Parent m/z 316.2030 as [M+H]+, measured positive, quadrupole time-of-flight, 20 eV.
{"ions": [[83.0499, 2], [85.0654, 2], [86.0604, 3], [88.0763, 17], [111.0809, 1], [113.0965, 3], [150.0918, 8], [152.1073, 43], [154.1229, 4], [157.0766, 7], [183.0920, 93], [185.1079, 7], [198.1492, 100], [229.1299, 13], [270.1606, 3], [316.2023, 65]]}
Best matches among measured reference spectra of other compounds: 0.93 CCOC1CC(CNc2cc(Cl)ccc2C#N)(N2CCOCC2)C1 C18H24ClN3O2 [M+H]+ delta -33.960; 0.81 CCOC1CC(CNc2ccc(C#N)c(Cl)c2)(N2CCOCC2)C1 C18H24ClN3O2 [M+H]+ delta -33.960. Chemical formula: C18H25N3O2. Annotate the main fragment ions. 198.1492 C11H20NO2+, 183.0920 C12H11N2+, 152.1073 C9H14NO+. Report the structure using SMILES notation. CCOC1CC(CNc2ccc(C#N)cc2)(N2CCOCC2)C1.
